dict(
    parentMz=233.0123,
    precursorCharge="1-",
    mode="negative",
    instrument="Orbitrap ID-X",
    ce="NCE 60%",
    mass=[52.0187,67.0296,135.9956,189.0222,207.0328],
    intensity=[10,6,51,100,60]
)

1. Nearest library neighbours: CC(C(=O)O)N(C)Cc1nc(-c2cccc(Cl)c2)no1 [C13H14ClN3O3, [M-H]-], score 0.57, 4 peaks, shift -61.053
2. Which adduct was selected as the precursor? [M-H]-
3. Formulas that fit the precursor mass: C11H7ClN2O2 (-0.1 ppm), C10H7N2O3P (+0.6 ppm), C6H4F2N4O4 (-2.1 ppm), C8H11Cl2F3 (+2.5 ppm), C7H8FN2O4P (-4.3 ppm); 13 CHNOPSFCl formulas within 5 ppm
4. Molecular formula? C11H7ClN2O2
5. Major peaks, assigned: 189.0222 C10H6ClN2-
6. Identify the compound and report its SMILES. O=C(O)c1cnc(-c2ccccc2Cl)nc1
7. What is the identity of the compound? 2-(2-CHLOROPHENYL)PYRIMIDINE-5-CARBOXYLIC ACID
